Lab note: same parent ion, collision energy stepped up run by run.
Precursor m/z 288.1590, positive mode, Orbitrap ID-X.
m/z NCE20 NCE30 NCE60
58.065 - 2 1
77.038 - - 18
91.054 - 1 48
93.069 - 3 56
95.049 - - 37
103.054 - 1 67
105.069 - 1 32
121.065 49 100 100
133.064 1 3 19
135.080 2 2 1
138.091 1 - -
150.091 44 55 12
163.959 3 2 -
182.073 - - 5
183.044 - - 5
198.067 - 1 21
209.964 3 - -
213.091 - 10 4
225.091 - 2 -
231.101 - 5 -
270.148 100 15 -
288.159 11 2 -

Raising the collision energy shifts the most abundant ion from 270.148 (C17H20NO2+) to 121.065 (C8H9O+).
adduct	[M+H]+
fragments	270.148 C17H20NO2+; 150.091 C9H12NO+; 133.064 C9H9O+; 121.065 C8H9O+; 105.069 C8H9+; 103.054 C8H7+; 95.049 C6H7O+; 93.069 C7H9+
formula	C17H21NO3
smiles	C(Cc1ccc(O)cc1)NC(C)C(O)c1ccc(O)cc1
name	ritodrine
